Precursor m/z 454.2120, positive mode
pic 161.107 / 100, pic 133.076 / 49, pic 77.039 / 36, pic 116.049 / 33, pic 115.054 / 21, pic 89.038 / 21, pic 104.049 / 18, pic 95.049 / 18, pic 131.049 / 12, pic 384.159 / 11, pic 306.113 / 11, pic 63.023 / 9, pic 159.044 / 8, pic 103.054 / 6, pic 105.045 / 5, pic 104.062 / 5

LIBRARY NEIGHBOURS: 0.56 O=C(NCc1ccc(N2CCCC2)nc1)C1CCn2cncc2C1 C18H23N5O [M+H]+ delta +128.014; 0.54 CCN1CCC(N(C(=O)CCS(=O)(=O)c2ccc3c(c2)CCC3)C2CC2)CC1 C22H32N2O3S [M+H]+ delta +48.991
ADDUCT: [M+H]+
CANDIDATE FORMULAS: C20H31N5O5S (+0.3 ppm), C28H27N3O3 (-1.1 ppm), C21H33ClN5O2P (-2.9 ppm); 75 CHNOPSFCl formulas within 5 ppm
FORMULA: C28H27N3O3
RDBE: 17
SMILES: CCOc1ccc(N2C(=O)C3C(c4ccccc4)N4CCCN4C3(c3ccccc3)C2=O)cc1
INSTRUMENT: Orbitrap ID-X, MSn scans merged into one pseudo-MS2
COLLISION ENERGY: merged NCE 20/30/40/60
